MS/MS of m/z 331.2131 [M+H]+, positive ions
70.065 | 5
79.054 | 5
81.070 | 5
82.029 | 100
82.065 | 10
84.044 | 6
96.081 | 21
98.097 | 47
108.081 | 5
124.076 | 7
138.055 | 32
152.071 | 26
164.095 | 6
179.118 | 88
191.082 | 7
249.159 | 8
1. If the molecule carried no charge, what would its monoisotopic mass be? 330.2056
2. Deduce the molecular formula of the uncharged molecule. C18H26N4O2
3. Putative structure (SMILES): Cc1cnn(CC2CCCCN2C(=O)c2c(C)noc2C(C)C)c1
4. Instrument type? Bruker timsTOF Pro 2
5. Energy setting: 60 eV
6. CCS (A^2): 181.0
